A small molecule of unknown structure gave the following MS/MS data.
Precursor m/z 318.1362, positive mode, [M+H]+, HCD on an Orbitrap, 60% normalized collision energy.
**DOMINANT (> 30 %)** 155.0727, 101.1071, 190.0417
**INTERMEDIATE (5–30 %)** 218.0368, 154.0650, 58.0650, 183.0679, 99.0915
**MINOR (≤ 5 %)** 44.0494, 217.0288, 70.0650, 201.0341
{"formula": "C17H20ClN3O", "groups": "amide; tertiary amine; benzene ring; piperazine; aryl chloride", "smiles": "CN1CCN(C(=O)Cc2cccn2-c2cccc(Cl)c2)CC1", "name": "2-[1-(3-CHLOROPHENYL)-1H-PYRROL-2-YL]-1-(4-METHYLPIPERAZIN-1-YL)ETHAN-1-ONE"}
